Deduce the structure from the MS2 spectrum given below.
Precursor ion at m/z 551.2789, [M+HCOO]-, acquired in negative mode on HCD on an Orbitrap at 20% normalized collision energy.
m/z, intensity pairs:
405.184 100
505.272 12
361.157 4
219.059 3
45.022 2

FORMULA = C27H42N2O5S
NAME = Ixabepilone
SMILES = CC(=Cc1csc(C)n1)C1CC2OC2(C)CCCC(C)C(O)C(C)C(=O)C(C)(C)C(O)CC(=O)N1
